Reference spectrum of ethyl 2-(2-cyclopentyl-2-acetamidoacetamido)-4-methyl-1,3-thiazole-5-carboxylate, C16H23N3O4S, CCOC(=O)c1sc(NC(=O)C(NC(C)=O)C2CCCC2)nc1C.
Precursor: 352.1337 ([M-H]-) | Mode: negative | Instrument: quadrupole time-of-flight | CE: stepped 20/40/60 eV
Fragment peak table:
major (>30%)	138.997 [C5H3N2OS-] 185.039 [C7H9N2O2S-] 352.133 [C16H22N3O4S-]
moderate (5-30%)	111.002 [C4H3N2S-]
minor (<5%)	144.012 [C5H6NO2S-] 166.096 264.082 [C12H14N3O2S-] 310.123 [C14H20N3O3S-]
Collision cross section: 192.6
